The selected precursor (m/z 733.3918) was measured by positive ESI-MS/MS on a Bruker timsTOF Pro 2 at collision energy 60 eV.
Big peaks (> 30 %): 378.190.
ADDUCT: [2M+Na]+
FORMULA: C19H25N5O2
